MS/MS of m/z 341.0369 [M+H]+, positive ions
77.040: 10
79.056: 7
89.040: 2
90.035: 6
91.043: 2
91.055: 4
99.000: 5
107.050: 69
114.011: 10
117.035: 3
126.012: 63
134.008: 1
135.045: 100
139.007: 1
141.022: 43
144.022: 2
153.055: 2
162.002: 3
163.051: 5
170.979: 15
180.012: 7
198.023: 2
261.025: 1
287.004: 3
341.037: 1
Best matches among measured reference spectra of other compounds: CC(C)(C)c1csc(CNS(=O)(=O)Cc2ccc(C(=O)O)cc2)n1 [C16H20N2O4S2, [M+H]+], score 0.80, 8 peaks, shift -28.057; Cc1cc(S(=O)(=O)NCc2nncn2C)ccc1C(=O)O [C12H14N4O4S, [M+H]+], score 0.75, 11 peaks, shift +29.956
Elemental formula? C14H13ClN2O4S
Interpreted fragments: 135.045 C8H7O2+, 126.012 C6H5ClN+, 114.011 C5H5ClN+, 107.050 C7H7O+, 77.040 C6H5+
Structurally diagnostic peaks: 77.040 = phenyl
Elucidated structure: Cc1cc(C(=O)O)ccc1S(=O)(=O)NCc1cc(Cl)ccn1
Which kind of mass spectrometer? Bruker timsTOF Pro 2
Which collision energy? 40 eV
